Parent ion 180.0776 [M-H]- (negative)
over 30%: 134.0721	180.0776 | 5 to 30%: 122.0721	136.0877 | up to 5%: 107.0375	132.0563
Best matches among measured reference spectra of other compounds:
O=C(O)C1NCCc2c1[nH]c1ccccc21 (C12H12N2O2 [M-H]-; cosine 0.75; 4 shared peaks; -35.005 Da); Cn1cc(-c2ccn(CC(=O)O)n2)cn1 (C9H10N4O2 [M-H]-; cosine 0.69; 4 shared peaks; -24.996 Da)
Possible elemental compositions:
C8H11N3O2 (-1.4 ppm)
Chemical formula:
C8H11N3O2
So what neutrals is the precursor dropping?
CO2 (carbon dioxide) to 136.0877, CH2O2 (formic acid (or H2O + CO)) to 134.0721
Assigned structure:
O=C(O)Cn1nnc2c1CCCC2
MS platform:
Orbitrap ID-X
Energy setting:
NCE 20%
